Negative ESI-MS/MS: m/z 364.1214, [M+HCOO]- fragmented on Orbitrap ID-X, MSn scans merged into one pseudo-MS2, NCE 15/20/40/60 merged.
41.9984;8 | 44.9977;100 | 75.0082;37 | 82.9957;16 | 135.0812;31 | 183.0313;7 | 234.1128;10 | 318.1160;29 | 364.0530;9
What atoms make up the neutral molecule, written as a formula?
C17H21NO3S
Annotated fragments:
318.1160 C17H20NO3S-, 234.1128 C13H16NO3-, 135.0812 C9H11O-, 82.9957 C4H3S-, 41.9984 CNO-
Which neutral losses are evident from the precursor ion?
CH2O2 (formic acid from the adduct) to 318.1160
Key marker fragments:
41.9984 = cyanate
Structure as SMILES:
CC(C)c1ccc(OCC(=O)NCC(O)c2cccs2)cc1
